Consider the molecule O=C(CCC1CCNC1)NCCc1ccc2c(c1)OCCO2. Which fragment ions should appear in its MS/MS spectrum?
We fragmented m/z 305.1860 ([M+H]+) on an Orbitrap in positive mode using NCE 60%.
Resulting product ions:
"m/z","相対強度","帰属"
"163.075","0.31","C10H11O2+"
"126.091","0.17","C7H12NO+"
"119.049","0.03","C8H7O+"
"91.054","0.09","C7H7+"
"82.065","1.00","C5H8N+"
"80.049","0.04","C5H6N+"
